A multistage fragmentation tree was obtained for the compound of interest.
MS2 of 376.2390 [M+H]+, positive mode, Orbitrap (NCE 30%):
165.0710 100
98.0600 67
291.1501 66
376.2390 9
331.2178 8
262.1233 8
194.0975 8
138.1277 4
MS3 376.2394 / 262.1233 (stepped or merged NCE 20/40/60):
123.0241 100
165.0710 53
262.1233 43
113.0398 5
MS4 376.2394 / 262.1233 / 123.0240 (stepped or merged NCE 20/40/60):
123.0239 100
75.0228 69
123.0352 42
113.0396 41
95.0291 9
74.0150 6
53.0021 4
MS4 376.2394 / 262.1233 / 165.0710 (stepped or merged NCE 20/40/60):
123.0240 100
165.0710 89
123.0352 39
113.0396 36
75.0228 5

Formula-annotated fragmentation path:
C21H31FN3O2+, minus C6H14N2 gives C15H17FNO2+, minus C8H13NO gives C7H4FO+
C21H31FN3O2+, minus C6H14N2 gives C15H17FNO2+, minus C5H7NO gives C10H10FO+
1. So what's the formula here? C21H30FN3O2
2. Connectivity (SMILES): N1(C2(C(N)=O)CCN(CCCC(=O)c3ccc(F)cc3)CC2)CCCCC1
3. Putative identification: Pipamperone
